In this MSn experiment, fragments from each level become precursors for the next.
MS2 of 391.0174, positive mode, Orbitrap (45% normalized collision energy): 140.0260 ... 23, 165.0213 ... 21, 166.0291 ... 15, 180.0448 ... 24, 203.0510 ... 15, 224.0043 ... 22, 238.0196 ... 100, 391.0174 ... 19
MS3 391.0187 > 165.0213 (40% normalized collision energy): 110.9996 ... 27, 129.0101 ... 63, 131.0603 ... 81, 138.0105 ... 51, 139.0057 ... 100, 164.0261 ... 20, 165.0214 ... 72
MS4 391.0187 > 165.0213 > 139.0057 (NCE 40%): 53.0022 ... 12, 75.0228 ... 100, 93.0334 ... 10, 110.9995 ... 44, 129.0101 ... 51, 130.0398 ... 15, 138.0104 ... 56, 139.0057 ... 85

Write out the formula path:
C17H13Cl2N4OS+ -(C9H7ClN2OS)-> C8H6ClN2+ -(C2H2)-> C6H4ClN2+
1. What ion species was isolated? [M+H]+
2. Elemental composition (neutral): C17H12Cl2N4OS
3. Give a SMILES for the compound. O=C1CN2NC(=S)N(c3ccc(Cl)cc3)C2=CN1c1ccc(Cl)cc1
